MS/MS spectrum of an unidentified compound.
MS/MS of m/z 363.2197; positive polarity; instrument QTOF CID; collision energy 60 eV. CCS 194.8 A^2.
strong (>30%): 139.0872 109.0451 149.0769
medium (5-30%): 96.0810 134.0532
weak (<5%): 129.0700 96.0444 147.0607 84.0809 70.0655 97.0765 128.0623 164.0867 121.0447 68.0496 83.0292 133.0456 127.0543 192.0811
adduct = [M+H]+
precursor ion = C19H28FN4O2+
fragments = 149.0769 C10H10F+, 147.0607 C10H8F+, 134.0532 C9H7F+, 129.0700 C10H9+, 109.0451 C7H6F+, 96.0810 C6H10N+, 96.0444 C5H6NO+
formula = C19H27FN4O2
rdbe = 8
groups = amide, tertiary amine, urea, benzene ring, piperidine, pyrrolidine, aryl fluoride
smiles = CNC(=O)CN1CCC(NC(=O)N2CCC(c3ccc(F)cc3)C2)CC1
